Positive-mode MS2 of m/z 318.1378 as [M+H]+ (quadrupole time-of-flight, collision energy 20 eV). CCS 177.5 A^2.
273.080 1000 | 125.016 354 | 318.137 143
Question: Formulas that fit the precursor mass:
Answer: C17H20ClN3O (+3.3 ppm), C10H22F2N3O4P (-3.4 ppm), C12H17F6N3 (-6.8 ppm), C20H16FN3 (-7.3 ppm), C14H24ClN3OS (-7.4 ppm); 40 CHNOPSFCl formulas within 10 ppm
Question: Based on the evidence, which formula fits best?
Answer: C17H20ClN3O
Question: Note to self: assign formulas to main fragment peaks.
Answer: 273.080 C15H14ClN2O+; 125.016 C7H6Cl+
Question: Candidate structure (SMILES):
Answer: CN(C)CCN(Cc1ccc(Cl)cc1)C(=O)c1ccncc1
